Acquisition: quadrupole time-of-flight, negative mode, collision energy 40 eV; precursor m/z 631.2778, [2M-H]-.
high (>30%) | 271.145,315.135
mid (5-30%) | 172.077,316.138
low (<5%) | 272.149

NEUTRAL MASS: 316.1423
FORMULA: C17H20N2O4
SMILES: COc1ccc2cc(C(=O)NC(C(=O)O)C(C)C)c(C)nc2c1
